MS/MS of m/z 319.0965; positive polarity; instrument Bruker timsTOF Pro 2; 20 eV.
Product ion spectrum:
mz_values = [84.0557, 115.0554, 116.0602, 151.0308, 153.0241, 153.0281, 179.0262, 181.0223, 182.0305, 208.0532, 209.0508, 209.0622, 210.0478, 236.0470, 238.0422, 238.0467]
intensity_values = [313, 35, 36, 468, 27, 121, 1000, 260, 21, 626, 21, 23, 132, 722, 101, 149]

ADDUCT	[M+H]+
FORMULA	C15H15ClN4O2
SMILES	O=C(CNC(=O)C1(c2cccc(Cl)c2)CC1)Nc1cn[nH]c1
